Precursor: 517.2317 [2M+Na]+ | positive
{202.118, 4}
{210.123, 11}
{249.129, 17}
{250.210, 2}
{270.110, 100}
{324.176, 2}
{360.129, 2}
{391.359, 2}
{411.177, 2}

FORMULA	C14H17NO3
FRAGMENTS	270.110 C14H17NNaO3+
SMILES	Cc1ccc(CC(=O)NC2(C(=O)O)CCC2)cc1
INSTRUMENT	Bruker timsTOF Pro 2
COLLISION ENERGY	20 eV
CCS	216.8
